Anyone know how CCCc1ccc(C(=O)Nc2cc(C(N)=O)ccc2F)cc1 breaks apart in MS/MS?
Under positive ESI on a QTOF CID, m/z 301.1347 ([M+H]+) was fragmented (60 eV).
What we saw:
65.0390 (35), 77.0387 (53, C6H5+), 79.0542 (29, C6H7+), 90.0466 (51, C7H6+), 91.0545 (999, C7H7+), 103.0547 (45, C8H7+), 104.0619 (45, C8H8+), 105.0443 (27, C6H5N2+), 115.0545 (38, C9H7+), 117.0703 (89, C9H9+), 119.0864 (95), 147.0807 (199, C10H11O+)
Ion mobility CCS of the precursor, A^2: 180.2
